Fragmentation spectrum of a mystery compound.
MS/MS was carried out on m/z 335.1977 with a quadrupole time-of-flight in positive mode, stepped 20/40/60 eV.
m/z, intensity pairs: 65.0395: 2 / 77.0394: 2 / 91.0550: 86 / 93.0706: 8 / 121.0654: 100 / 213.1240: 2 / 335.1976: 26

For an [M+H]+ ion, the uncharged species has mass 335.1977 - 1.0073 = 334.1904 Da.
formula_candidates=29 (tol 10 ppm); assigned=C18H26N2O4; error=+3.5 ppm; rdbe=7
My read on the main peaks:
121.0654 C8H9O+, loss of C10H18N2O3
93.0706 C7H9+, loss of C11H18N2O4
91.0550 C7H7+, loss of C11H20N2O4; benzyl/tropylium
Substructures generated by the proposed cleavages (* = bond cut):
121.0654 *Cc1ccccc1OC
93.0706 *Cc1ccccc1*
91.0550 *Cc1ccccc1*
It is N-[(2-methoxyphenyl)methyl]-N-[(oxolan-2-yl)methyl]morpholine-2-carboxamide, C18H26N2O4; SMILES string O=C(C1CNCCO1)N(Cc1ccccc1OC)CC1CCCO1.
